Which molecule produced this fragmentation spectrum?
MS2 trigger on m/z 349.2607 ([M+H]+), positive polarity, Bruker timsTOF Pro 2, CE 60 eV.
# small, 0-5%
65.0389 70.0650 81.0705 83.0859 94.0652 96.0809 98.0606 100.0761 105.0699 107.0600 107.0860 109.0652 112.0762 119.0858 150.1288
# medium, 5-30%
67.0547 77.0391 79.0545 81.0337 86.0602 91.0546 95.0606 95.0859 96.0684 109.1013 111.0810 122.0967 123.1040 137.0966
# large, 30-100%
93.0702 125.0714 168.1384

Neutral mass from [M+H]+: 349.2607 - 1.0073 = 348.2534 Da.
How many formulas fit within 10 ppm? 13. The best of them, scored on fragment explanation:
C19H32N4O2 +2.6 ppm, 100%
C12H29FN10O +7.0 ppm, 84%
C24H32N2 -9.0 ppm, 58%
Most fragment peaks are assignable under C19H32N4O2, so it is kept (+2.6 ppm, RDBE 6).
Working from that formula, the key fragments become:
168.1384 C10H18NO+, loss of C9H15N3O
125.0714 C6H9N2O+, loss of C13H24N2O
95.0859 C7H11+, loss of C12H22N4O2
93.0702 C7H9+, loss of C12H24N4O2
91.0546 C7H7+, loss of C12H26N4O2
These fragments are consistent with N-{[(2S,3S)-4-methyl-3-(1-methyl-1H-pyrazol-5-yl)morpholin-2-yl]methyl}-8-oxaspiro[4.5]decan-1-amine, C19H32N4O2 (C1COC(CNC2CCCC23CCOCC3)C(c2ccnn2C)N1C).
